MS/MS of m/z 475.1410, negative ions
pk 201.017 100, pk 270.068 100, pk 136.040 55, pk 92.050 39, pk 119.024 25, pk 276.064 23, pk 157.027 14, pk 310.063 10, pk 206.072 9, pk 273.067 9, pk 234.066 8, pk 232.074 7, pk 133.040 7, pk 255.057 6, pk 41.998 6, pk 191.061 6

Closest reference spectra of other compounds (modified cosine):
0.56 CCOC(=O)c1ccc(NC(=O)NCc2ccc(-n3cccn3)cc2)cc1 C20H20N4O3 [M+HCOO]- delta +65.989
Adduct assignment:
[M-H]-
Exact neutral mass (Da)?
476.1496
Formula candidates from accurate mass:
C19H26ClFN4O7 (+1.8 ppm), C25H21FN4O5 (-2.8 ppm), C21H17FN10O3 (+2.9 ppm); 180 CHNOPSFCl formulas within 5 ppm
Proposed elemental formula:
C25H21FN4O5
Neutral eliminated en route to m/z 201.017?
C16H17FNO2
Which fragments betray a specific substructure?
41.998 = cyanate
Unsaturation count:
17
Proposed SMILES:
c1(=O)n(Cc2ccc(F)cc2)c(=O)c2ncccc2n1CC(=O)Nc1ccccc1C(=O)OCC
Which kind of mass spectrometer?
Orbitrap ID-X
Which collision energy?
60% (normalized)
